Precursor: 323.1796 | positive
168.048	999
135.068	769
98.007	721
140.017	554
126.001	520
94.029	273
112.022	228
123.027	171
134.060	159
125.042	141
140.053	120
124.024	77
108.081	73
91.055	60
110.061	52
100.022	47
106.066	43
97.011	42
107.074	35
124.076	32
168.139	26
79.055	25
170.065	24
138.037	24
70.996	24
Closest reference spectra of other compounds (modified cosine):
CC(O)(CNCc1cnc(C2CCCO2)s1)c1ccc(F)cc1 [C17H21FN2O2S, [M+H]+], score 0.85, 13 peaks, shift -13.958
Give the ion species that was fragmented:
[M+H]+
What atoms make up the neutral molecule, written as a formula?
C17H26N2O2S
Best-matching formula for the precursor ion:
C17H27N2O2S+
Q: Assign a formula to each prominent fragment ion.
168.048 C8H10NOS+, 140.017 C6H6NOS+, 126.001 C5H4NOS+, 112.022 C5H6NS+, 98.007 C4H4NS+
Give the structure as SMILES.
CCOC1CC2(CCN(Cc3cnc(C4CCCO4)s3)C2)C1
Instrument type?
Bruker timsTOF Pro 2
Which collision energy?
40 eV
CCS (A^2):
184.5
